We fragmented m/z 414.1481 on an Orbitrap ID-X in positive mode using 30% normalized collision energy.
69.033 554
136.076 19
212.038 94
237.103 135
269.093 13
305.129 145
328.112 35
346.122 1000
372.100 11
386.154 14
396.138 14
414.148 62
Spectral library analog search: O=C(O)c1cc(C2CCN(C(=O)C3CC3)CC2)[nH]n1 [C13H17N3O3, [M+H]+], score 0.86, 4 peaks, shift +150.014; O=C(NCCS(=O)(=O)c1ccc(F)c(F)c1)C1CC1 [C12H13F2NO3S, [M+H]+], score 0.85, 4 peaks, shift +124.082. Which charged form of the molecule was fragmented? [M+H]+. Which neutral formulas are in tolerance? C21H23N3O4S (-0.3 ppm), C12H25FN7O4PS (-0.5 ppm), C24H22F3NS (-4.1 ppm); 85 CHNOPSFCl formulas within 5 ppm. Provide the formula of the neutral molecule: C21H23N3O4S. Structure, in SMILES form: CN(C)S(=O)(=O)c1ccc(C(=O)Nc2ccc3c(c2)N(C(=O)C2CC2)CC3)cc1.
